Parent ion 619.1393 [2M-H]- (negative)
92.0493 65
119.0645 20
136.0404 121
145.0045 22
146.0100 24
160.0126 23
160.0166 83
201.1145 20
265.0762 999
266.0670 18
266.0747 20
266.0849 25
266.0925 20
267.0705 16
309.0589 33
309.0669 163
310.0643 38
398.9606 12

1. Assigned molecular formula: C12H14N4O4S
2. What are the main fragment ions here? 265.0762 C11H13N4O2S-, 136.0404 C7H6NO2-, 92.0493 C6H6N-
3. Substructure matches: carboxylic acid; sulfonamide; pyridine; imidazole
4. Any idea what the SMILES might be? c1(S(=O)(=O)NCCc2cccc(C(=O)O)n2)cn(C)cn1
5. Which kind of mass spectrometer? Bruker timsTOF Pro 2
6. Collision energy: 40 eV
7. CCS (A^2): 241.8
